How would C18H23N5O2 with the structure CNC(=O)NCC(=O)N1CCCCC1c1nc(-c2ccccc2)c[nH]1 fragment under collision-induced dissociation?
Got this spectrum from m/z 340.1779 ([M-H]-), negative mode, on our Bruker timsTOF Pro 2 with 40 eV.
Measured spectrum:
strong (>30%): 209.109 [C14H13N2-] 226.135 [C14H16N3-] 283.156 [C16H19N4O-]
medium (5-30%): 73.041 [C2H5N2O-] 99.020 [C3H3N2O2-] 182.085 [C12H10N2-] 183.092 [C12H11N2-]
weak (<5%): 143.061 [C9H7N2-] 193.077 [C13H9N2-]
Ion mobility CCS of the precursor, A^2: 195.3
